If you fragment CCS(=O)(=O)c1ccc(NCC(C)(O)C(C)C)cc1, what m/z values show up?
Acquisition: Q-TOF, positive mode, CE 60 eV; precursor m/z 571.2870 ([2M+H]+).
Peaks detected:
170.027 (51, C7H8NO2S+), 175.134 (22), 198.059 (999, C9H12NO2S+), 226.091 (171, C11H16NO2S+)
